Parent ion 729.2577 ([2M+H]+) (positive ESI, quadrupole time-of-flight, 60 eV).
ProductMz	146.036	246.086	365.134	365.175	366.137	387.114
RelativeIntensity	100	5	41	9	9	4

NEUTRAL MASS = 364.1259
FORMULA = C16H15F3N6O
